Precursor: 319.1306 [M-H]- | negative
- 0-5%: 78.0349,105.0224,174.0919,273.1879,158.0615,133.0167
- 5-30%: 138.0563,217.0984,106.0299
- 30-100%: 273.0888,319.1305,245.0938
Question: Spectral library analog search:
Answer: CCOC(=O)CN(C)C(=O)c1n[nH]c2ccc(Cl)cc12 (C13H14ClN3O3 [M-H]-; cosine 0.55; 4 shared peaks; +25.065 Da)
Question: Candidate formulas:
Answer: C9H17F5N6O (-1.6 ppm), C16H20N2O5 (+2.0 ppm), C14H17FN6O2 (-5.7 ppm); 45 CHNOPSFCl formulas within 10 ppm
Question: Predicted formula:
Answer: C16H20N2O5
Question: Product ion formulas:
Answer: 273.0888 C14H13N2O4-; 245.0938 C13H13N2O3-; 138.0563 C7H8NO2-
Question: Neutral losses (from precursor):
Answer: C2H6O (ethanol) to 273.0888
Question: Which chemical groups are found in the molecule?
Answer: ester, amide, lactam, phenol, benzene ring
Question: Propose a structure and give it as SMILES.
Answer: CCOC(=O)c1cc(NC(=O)C2CCCCC(=O)N2)ccc1O
Question: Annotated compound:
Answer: ethyl 2-hydroxy-5-(7-oxoazepane-2-amido)benzoate
Question: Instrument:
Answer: Bruker timsTOF Pro 2
Question: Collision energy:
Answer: stepped 20/40/60 eV
Question: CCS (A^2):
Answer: 183.1
